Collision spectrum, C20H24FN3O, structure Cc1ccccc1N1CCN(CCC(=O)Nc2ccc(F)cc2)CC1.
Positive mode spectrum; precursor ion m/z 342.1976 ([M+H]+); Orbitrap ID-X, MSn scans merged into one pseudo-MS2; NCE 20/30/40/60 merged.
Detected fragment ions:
| m/z | rel. int. | ion |
|---|---|---|
| 42.034 | 19 | C2H4N+ |
| 70.065 | 64 | C4H8N+ |
| 91.054 | 22 | C7H7+ |
| 118.065 | 23 | C8H8N+ |
| 146.096 | 42 | C10H12N+ |
| 174.115 | 14 | C11H14N2+ |
| 189.138 | 100 | C12H17N2+ |
| 342.197 | 39 | C20H25FN3O+ |
